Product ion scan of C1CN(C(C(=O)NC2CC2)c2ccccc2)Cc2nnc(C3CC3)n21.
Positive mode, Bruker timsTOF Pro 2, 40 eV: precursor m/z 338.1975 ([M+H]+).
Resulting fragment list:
253.145	133
227.129	72
225.138	72
165.114	389
164.106	999
163.098	444
149.083	201
146.097	435
137.095	116
136.088	110
130.066	77
129.070	263
122.072	165
104.062	112
103.055	159
91.055	153
